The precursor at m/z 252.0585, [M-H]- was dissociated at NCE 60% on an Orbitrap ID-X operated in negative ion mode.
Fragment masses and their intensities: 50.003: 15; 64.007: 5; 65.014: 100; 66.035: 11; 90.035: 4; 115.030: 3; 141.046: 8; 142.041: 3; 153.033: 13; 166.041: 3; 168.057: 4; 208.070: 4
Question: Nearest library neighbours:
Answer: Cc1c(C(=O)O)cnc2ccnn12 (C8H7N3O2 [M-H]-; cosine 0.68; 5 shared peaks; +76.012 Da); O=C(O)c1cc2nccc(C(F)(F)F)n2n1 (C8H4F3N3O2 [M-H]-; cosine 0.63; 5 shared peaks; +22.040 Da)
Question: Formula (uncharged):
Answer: C11H9F2N3O2
Question: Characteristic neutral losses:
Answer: CO2 (carbon dioxide) to 208.070
Question: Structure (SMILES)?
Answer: O=C(O)c1cc2nc(C3CC3)cc(C(F)F)n2n1
